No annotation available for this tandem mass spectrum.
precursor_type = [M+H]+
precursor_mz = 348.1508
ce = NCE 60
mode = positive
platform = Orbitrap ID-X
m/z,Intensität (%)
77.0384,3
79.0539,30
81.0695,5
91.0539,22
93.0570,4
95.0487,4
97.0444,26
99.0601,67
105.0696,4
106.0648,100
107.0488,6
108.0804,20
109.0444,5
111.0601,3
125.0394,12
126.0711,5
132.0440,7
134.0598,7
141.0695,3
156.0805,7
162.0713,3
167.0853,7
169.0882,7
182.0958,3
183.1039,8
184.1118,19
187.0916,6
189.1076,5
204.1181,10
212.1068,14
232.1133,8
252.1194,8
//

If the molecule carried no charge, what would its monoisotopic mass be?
347.1445
Molecular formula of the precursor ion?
C18H20F2N3O2+
Annotated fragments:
106.0648 C7H8N+; 99.0601 C6H8F+; 97.0444 C6H6F+; 91.0539 C7H7+; 79.0539 C6H7+
Which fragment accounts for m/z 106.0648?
C7H8N+
What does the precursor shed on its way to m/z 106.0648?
C11H12F2N2O2
Hallmark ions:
91.0539 = benzyl/tropylium
Write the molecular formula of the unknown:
C18H19F2N3O2
RDBE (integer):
10
Which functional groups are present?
amide; benzene ring; pyrimidine
Inferred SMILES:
FC1(F)CCCC(C(=O)Nc2cccc(Cn3cccnc3=O)c2)C1
